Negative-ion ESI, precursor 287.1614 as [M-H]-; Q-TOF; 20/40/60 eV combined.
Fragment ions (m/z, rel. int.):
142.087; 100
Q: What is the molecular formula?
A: C13H24N2O5
Q: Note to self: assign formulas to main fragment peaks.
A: 142.087 C7H12NO2-
Q: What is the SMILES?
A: COCC(COC)NC(=O)N1CC(C)CC(C(=O)O)C1
